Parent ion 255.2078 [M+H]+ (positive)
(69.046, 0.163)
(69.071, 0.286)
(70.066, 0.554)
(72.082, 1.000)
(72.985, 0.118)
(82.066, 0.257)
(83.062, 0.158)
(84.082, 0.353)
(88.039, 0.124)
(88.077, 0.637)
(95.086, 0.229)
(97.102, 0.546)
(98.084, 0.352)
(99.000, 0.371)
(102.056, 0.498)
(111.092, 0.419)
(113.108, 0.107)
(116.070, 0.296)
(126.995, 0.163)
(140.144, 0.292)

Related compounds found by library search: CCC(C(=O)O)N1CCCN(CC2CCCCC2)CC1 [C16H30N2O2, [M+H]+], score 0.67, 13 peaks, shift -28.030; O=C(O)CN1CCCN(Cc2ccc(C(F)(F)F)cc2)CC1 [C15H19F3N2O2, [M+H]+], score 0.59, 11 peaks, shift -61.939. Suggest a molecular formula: C14H26N2O2. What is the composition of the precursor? C14H27N2O2+. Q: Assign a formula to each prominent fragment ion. 111.092 C6H11N2+; 102.056 C4H8NO2+; 98.084 C5H10N2+; 97.102 C7H13+; 88.077 C4H10NO+; 84.082 C5H10N+; 72.082 C4H10N+; 70.066 C4H8N+. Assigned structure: O=C(O)CN1CCCN(CC2CCCCC2)CC1. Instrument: Bruker timsTOF Pro 2. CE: 60 eV. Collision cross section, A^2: 160.1.
